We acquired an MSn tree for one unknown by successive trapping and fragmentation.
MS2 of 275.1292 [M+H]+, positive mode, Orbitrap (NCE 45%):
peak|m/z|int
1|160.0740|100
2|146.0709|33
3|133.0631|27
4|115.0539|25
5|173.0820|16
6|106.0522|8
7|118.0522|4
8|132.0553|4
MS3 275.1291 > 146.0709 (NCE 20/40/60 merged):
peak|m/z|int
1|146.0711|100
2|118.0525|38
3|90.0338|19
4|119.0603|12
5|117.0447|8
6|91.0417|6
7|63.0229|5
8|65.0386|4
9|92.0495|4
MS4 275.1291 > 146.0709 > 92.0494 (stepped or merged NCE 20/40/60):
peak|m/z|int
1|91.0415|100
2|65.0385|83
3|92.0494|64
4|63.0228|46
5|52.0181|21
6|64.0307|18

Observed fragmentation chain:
C17H15N4+ -(C9H7N)-> C8H8N3+ -(C2H2N2)-> C6H6N+
formula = C17H14N4
name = N-(3-phenylprop-2-yn-1-yl)-4-(1H-1,2,4-triazol-1-yl)aniline
smiles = C(#Cc1ccccc1)CNc1ccc(-n2cncn2)cc1
